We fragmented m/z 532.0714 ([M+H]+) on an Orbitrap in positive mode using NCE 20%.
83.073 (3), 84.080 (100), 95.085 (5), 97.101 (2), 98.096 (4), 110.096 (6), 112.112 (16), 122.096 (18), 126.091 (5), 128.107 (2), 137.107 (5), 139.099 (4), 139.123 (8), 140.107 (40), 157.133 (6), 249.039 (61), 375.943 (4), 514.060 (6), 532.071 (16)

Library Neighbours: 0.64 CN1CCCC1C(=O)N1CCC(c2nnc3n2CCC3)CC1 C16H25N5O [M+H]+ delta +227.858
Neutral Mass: 531.0631
Formula: C21H21F3IN3O2
Fragments: 249.039 C13H6F3NO+, 140.107 C8H14NO+, 84.080 C5H10N+
Class: Benzenoids > Benzene and substituted derivatives > Benzoic acids and derivatives
Name: Cobimetinib
Smiles: O=C(c1ccc(F)c(F)c1Nc1ccc(I)cc1F)N1CC(O)(C2CCCCN2)C1
